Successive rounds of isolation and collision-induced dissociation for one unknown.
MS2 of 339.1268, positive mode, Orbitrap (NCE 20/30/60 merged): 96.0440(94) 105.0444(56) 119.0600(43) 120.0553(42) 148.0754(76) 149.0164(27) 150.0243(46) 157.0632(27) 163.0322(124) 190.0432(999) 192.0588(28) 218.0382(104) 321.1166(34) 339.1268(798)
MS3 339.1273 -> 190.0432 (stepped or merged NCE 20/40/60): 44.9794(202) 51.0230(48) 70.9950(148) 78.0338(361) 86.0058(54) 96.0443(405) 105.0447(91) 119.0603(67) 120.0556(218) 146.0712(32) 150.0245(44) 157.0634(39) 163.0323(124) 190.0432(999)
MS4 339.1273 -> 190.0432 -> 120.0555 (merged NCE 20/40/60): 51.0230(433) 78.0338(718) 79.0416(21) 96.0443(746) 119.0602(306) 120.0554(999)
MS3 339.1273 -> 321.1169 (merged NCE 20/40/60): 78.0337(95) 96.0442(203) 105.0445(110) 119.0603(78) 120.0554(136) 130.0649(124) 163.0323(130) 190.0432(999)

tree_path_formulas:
C18H19N4OS+ -(C9H11NO)-> C9H8N3S+
C18H19N4OS+ -(H2O)-> C18H17N4S+
{"adduct": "[M+H]+", "formula": "C18H18N4OS", "smiles": "CCc1ccccc1NC(=O)Cc1csc(Nc2ccccn2)n1"}
